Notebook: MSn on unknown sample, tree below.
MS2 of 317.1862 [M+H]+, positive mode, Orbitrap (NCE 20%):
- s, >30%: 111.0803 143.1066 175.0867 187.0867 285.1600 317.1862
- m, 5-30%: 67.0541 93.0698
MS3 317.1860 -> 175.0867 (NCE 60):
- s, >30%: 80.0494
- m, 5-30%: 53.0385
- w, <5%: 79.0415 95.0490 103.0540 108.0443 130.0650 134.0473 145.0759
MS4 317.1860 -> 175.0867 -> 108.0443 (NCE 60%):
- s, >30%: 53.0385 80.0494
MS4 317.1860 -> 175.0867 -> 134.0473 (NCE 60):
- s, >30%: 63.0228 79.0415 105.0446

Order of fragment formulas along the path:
C18H25N2O3+ -(C8H14O2)-> C10H11N2O+ -(C3H5)-> C7H6N2O+
1. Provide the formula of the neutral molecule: C18H24N2O3
2. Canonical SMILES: COCC(Nc1ccc2nc(C3CC3)oc2c1)C1CCOCC1
3. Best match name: 2-cyclopropyl-N-[2-methoxy-1-(oxan-4-yl)ethyl]-1,3-benzoxazol-6-amine
